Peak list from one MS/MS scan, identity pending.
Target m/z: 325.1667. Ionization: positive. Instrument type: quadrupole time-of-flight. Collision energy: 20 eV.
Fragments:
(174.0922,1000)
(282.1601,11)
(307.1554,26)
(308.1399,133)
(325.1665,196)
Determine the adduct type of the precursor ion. [M+H]+. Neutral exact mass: 324.1586. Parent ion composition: C18H21N4O2+. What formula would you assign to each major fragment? 308.1399 C18H18N3O2+, 174.0922 C11H12NO+. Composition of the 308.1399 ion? C18H18N3O2+. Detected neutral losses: H3N (ammonia) to 308.1399. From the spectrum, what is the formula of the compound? C18H20N4O2. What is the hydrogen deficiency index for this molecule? 11. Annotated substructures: amide, lactam, benzene ring, pyrazole. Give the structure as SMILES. C1CCC(=O)N1c1cccc(CNC(=O)c2cc(C3CC3)[nH]n2)c1.
